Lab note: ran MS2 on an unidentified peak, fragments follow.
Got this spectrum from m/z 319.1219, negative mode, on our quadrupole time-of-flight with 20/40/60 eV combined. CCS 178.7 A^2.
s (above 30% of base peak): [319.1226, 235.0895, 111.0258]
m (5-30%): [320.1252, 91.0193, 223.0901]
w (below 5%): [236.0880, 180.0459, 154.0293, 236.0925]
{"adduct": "[M-H]-", "formula": "C15H17FN4O3", "smiles": "Cc1noc(CN2CCN(C(=O)c3c(O)cccc3F)CC2)n1"}
